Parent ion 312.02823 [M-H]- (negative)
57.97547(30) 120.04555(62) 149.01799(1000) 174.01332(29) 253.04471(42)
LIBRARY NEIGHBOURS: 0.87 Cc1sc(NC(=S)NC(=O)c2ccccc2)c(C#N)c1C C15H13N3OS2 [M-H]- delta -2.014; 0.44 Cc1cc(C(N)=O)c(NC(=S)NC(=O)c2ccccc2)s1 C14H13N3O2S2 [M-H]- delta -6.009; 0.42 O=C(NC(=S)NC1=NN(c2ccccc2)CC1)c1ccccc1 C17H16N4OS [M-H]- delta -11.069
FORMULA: C15H11N3OS2
FRAGMENTS: 149.01799 C7H5N2S-, 120.04555 C7H6NO-
GROUPS: amide, benzene ring, thiazole
SMILES: O=C(NC(=S)Nc1nc2ccccc2s1)c1ccccc1
INSTRUMENT: Orbitrap ID-X
COLLISION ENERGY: NCE 20
